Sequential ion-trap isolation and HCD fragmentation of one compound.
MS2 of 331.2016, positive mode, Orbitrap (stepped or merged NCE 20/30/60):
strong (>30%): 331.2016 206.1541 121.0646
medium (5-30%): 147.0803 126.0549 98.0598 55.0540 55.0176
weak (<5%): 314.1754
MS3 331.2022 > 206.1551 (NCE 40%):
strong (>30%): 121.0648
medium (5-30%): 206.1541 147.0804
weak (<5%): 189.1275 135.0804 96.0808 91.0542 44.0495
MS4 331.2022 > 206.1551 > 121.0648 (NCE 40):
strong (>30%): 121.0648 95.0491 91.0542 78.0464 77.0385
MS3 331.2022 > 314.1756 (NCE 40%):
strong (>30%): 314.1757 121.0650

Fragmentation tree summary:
C19H27N2O3+ -(C6H7NO2)-> C13H20NO+ -(C5H11N)-> C8H9O+
C19H27N2O3+ -(H3N)-> C19H24NO3+
1. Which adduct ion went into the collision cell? [M+H]+
2. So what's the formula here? C19H26N2O3
3. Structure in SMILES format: COc1ccc(CC2CCCN(C(=O)C3CCNC(=O)C3)C2)cc1
